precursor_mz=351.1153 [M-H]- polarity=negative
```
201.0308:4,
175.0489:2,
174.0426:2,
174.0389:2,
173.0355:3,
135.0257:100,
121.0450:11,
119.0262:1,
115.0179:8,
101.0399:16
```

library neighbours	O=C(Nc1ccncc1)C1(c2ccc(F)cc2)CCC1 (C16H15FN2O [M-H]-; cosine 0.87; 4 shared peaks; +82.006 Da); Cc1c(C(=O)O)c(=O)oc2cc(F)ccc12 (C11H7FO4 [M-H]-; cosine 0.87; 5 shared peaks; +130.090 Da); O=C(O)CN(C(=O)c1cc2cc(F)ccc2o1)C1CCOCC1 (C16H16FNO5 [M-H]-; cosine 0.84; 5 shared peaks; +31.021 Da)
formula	C20H17FN2O3
fragments	201.0308 C10H5N2O3-; 135.0257 C8H4FO-; 121.0450 C8H6F-; 115.0179 C8H3O-; 101.0399 C8H5-
groups	amide, imide, benzene ring, aryl fluoride
smiles	c1(NC(=O)C2(c3cccc(F)c3)CCC2)ccc2c(c1)C(=O)N(C)C2=O
instrument	Bruker timsTOF Pro 2
collision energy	60 eV
ccs	187.2
